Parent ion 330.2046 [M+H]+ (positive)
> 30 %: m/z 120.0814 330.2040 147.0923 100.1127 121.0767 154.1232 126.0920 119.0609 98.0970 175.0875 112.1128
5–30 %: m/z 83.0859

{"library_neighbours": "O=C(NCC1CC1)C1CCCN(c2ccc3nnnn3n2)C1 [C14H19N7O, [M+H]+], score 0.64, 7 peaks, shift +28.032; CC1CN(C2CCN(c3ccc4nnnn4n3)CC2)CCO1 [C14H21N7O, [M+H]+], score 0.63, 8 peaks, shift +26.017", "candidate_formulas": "C15H28ClN5O (-2.8 ppm), C16H23N7O (+2.8 ppm), C12H28FN3O6 (+3.4 ppm), C11H29FN5O3P (-5.7 ppm), C17H28FNO4 (-8.8 ppm); 23 CHNOPSFCl formulas within 10 ppm", "formula": "C16H23N7O", "fragments": "154.1232 C9H16NO+; 147.0923 C9H11N2+; 126.0920 C7H12NO+; 121.0767 C7H9N2+; 120.0814 C8H10N+; 119.0609 C7H7N2+; 100.1127 C6H14N+; 98.0970 C6H12N+", "groups": "amide, piperidine", "smiles": "O=C(C1CCCN(c2ccc3nnnn3n2)C1)N1CCCCCC1", "instrument": "Bruker timsTOF Pro 2", "collision_energy": "40 eV", "ccs": "181.3"}
